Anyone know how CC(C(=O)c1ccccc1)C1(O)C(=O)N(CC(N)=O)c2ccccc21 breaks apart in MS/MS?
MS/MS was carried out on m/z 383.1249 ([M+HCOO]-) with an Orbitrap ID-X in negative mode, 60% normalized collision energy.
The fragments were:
41.998 (13, CNO-), 44.998 (100), 116.050 (53, C8H6N-), 132.045 (4, C8H6NO-), 160.040 (3, C9H6NO2-)
